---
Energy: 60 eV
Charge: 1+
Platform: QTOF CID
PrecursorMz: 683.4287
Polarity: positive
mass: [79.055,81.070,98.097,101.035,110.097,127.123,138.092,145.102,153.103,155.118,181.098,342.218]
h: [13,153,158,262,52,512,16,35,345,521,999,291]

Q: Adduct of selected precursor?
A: [2M+H]+
Q: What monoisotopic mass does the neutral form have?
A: 341.2103
Q: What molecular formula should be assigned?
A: C20H27N3O2
Q: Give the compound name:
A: N-[(2-methyl-2,3-dihydro-1H-inden-2-yl)methyl]-3-oxo-decahydroquinoxaline-1-carboxamide
Q: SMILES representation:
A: CC1(CNC(=O)N2CC(=O)NC3CCCCC32)Cc2ccccc2C1
